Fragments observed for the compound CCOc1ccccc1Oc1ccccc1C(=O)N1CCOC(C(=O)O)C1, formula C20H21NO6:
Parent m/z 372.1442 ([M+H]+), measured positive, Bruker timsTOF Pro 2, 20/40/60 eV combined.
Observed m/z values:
| M/Z | rel. int. | ion |
| ----- | ----- | ----- |
| 241.086 | 999 | C15H13O3+ |
| 213.055 | 705 | C13H9O3+ |
| 185.060 | 190 | C12H9O2+ |
| 372.144 | 102 | C20H22NO6+ |
| 129.071 | 88 |  |
| 212.047 | 61 |  |
| 157.066 | 61 | C11H9O+ |
| 184.052 | 59 | C12H8O2+ |
| 128.063 | 59 |  |
| 171.044 | 24 | C11H7O2+ |
| 92.026 | 22 | C6H4O+ |
